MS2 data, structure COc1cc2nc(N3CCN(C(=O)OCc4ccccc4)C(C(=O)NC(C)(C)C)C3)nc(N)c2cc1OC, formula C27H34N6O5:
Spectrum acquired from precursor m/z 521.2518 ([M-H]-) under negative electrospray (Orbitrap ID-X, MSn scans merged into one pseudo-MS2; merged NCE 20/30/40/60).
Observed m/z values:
productMz <- c(40.0190, 41.9983, 111.0198, 167.0824, 215.0570, 230.0803, 245.1036, 413.1926, 521.2489)
rel <- c(11, 24, 13, 100, 3, 2, 2, 35, 2)
label <- c("C2H2N-", "CNO-", NA, "C8H11N2O2-", "C10H7N4O2-", NA, "C12H13N4O2-", "C20H25N6O4-", NA)
